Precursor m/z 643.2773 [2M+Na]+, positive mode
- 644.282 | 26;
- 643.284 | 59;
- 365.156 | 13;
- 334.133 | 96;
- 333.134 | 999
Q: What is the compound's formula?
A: C17H18N4O2
Q: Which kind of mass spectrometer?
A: Bruker timsTOF Pro 2
Q: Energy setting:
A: 20 eV
Q: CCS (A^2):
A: 260.1
